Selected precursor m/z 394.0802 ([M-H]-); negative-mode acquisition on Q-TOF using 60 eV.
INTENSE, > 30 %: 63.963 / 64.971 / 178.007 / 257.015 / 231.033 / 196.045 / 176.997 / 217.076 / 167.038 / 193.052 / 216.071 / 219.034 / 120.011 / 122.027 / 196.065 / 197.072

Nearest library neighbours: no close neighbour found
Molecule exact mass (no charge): 395.0882
Composition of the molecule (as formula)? C15H20ClF2N3O3S
functional_groups: amide, secondary amine, sulfonamide, benzene ring, piperazine, aryl chloride
Output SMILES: CC(C)NS(=O)(=O)c1ccc(Cl)c(C(=O)N2CCNCC2C(F)F)c1
